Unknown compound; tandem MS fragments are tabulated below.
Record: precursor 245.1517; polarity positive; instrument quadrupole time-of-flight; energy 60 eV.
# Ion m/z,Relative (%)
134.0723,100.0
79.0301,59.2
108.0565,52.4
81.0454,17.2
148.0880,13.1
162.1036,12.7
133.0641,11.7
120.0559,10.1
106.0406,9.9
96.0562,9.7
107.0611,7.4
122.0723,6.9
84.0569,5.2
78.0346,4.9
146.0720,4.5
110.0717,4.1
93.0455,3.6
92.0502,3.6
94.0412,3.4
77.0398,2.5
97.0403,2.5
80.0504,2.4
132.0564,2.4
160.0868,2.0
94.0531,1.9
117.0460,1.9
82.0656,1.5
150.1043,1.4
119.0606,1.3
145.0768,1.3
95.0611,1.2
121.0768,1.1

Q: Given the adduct [M+H]+, what is the neutral mass? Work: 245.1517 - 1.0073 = 244.1444 Da.
At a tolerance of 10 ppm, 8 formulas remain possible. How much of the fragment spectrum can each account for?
C9H17FN6O -1.5 ppm, 57%
C12H16N6 +3.2 ppm, 99%
C11H21ClN4 -4.3 ppm, 12%
C11H20N2O4 +8.7 ppm, 10%
The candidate C12H16N6 wins on explained fragment intensity; error +3.2 ppm, RDBE 8.
Breaking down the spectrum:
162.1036 C9H12N3+, loss of C3H5N3
148.0880 C8H10N3+, loss of C4H7N3
134.0723 C7H8N3+, loss of C5H9N3
133.0641 C7H7N3+, loss of C5H10N3
108.0565 C5H6N3+, loss of C7H11N3
81.0454 C4H5N2+, loss of C8H12N4
79.0301 C4H3N2+, loss of C8H14N4
For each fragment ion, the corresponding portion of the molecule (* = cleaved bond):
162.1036 *C1CCCCN1c1ncccn1
148.0880 *CCCCN(*)c1ncccn1
134.0723 *CCCN(*)c1ncccn1
133.0641 *CCCN(*)c1ncccn1
Pretty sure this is Cc1nc(C2CCCCN2c2ncccn2)n[nH]1 - formula checks out as C12H16N6.
